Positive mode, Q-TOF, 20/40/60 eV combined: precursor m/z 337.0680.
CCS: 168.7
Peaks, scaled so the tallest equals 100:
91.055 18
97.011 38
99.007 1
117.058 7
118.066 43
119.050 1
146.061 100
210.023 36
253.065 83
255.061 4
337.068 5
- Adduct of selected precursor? [M+H]+
- Molecular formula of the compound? C15H16N2O3S2
- Connectivity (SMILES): c1cscc1CN(C)S(=O)(=O)c1ccc2c(c1)C(=O)NCC2
